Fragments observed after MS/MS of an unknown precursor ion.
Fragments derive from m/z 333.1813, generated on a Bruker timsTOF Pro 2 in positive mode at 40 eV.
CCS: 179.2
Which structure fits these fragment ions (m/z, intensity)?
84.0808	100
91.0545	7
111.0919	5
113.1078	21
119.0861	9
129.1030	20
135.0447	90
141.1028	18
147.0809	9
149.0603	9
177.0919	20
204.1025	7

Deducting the [M+H]+ adduct from the precursor gives 333.1813 - 1.0073 = 332.1740 Da.
Taking C18H24N2O4 from the 36 candidates at 10 ppm (+1.3 ppm error, RDBE 8).
Top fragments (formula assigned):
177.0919 C11H13O2+, loss of C7H12N2O2
149.0603 C9H9O2+, loss of C9H16N2O2
147.0809 C10H11O+, loss of C8H14N2O3
141.1028 C7H13N2O+, loss of C11H12O3
135.0447 C8H7O2+, loss of C10H18N2O2
129.1030 C6H13N2O+, loss of C12H12O3
119.0861 C9H11+, loss of C9H14N2O4
113.1078 C6H13N2+, loss of C12H12O4
84.0808 C5H10N+, loss of C13H15NO4
Product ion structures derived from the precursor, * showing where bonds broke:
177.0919 *COc1cccc2c1OC(C)(C)C2
147.0809 *c1cccc2c1OC(C)(C)C2
129.1030 *NC1CCCCNC1=O
Our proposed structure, C1(NC(=O)COc2cccc3c2OC(C)(C)C3)CCCCNC1=O, matches the formula C18H24N2O4.
